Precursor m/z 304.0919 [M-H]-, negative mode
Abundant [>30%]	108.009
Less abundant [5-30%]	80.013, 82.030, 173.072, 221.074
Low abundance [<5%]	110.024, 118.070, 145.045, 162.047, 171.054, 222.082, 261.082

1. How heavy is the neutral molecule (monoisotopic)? 305.0987
2. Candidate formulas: C14H18ClF2NO2 (-0.8 ppm), C12H14F3N3O3 (+1.5 ppm), C17H20ClNS (-4.3 ppm), C10H11F4N7 (-6.7 ppm); 43 CHNOPSFCl formulas within 10 ppm
3. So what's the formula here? C12H14F3N3O3
4. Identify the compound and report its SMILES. O=C(Cn1ccc(=O)[nH]c1=O)N1CCCC(C(F)(F)F)C1
5. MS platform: Bruker timsTOF Pro 2
6. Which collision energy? 40 eV
7. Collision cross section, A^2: 164.8
